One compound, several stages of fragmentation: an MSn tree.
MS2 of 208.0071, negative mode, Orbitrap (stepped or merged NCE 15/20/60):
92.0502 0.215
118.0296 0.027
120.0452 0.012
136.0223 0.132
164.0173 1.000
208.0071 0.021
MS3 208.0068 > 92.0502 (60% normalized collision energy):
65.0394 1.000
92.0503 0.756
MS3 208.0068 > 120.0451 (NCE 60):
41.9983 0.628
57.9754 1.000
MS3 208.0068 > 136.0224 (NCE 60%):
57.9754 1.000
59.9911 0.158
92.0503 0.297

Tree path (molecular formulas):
C9H6NO3S- -(C2O3)-> C7H6NS-
ADDUCT: [M-H]-
FORMULA: C9H7NO3S
SMILES: O=C(O)Cn1sc(=O)c2ccccc21
